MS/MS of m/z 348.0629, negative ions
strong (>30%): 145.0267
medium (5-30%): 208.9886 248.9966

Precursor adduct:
[M-H]-
Neutral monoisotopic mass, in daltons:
349.0708
What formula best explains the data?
C13H14F3N3O3S
Formula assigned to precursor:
C13H13F3N3O3S-
Formula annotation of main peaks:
208.9886 C7H4F3O2S-, 145.0267 C7H4F3-
Enter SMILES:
n1c(NS(=O)(=O)c2ccccc2C(F)(F)F)noc1C(C)(C)C
Which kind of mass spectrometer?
Bruker timsTOF Pro 2
Collision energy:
40 eV
CCS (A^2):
172.6
